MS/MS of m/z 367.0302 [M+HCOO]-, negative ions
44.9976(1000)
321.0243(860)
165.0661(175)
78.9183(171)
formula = C14H15BrN2O2
fragments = 321.0243 C14H14BrN2O2-, 78.9183 Br-
smiles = N(CC(O)c1cccn1C)C(=O)c1ccccc1Br
instrument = Orbitrap ID-X
collision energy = NCE 20%
